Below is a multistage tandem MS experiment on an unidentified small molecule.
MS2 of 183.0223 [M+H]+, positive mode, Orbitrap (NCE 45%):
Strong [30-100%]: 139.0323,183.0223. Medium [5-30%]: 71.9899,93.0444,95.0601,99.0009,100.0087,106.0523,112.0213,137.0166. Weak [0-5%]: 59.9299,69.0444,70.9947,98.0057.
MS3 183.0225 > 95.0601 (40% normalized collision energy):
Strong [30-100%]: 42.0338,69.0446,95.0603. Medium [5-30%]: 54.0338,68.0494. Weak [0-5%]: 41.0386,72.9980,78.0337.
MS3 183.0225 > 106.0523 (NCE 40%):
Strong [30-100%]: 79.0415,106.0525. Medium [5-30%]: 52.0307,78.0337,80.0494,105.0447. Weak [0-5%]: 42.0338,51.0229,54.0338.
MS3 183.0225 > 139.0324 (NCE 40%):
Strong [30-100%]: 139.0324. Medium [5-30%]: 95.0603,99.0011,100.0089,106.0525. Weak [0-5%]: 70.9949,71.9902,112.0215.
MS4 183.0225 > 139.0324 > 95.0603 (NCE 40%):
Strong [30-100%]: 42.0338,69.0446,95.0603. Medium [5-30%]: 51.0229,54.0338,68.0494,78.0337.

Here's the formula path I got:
C7H7N2O2S+ -(CO2)-> C6H7N2S+ -(CS)-> C5H7N2+
Formula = C7H6N2O2S
Smiles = n1ccn2c(C)c(C(=O)O)sc12
